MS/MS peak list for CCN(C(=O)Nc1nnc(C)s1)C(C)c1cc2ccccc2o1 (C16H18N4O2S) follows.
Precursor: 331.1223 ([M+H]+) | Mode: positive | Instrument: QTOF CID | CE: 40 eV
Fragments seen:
large (over 30%): m/z 145.0654
medium (5 to 30%): m/z 116.0279, 117.0702, 142.0075, 115.0541
small (up to 5%): m/z 75.0013, 99.0013, 127.0532, 91.0541
